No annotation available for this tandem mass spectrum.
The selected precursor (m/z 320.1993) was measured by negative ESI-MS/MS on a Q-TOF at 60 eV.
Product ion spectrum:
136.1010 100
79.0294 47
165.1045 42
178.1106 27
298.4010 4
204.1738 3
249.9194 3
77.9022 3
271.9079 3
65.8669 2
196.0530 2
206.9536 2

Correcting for [M-H]-, the parent compound comes out at 320.1993 + 1.0073 = 321.2066 Da.
16 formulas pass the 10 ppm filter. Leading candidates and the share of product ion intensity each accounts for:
C15H32NO4P -1.0 ppm, 92%
C17H27N3O3 +4.2 ppm, 92%
C12H25F2N7O -7.1 ppm, 81%
Equal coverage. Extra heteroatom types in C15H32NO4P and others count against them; C17H27N3O3 stands (+4.2 ppm, RDBE 6).
Given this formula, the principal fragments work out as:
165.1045 C9H13N2O-, loss of C8H13NO2
136.1010 C8H12N2-, loss of C9H14NO3
79.0294 C4H3N2-, loss of C13H23NO3
The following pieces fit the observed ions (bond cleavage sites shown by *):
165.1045 *c1c(C)nc(C(C)(C)C)[nH]c1=O
Identity: 2-tert-butyl-N-ethyl-4-methyl-6-oxo-N-[(oxolan-2-yl)methyl]-1,6-dihydropyrimidine-5-carboxamide, C17H27N3O3, structure CCN(CC1CCCO1)C(=O)c1c(C)nc(C(C)(C)C)[nH]c1=O.
